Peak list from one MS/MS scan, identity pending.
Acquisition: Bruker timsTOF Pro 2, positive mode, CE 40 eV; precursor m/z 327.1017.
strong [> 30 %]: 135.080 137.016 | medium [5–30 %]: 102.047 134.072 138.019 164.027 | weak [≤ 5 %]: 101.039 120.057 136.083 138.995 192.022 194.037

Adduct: [M+H]+
Formula: C17H15ClN4O
Smiles: c1(Cl)ccc(-c2nc(CN3CCc4cncnc4C3)co2)cc1
Name: 2-(4-chlorophenyl)-4-({5H,6H,7H,8H-pyrido[3,4-d]pyrimidin-7-yl}methyl)-1,3-oxazole
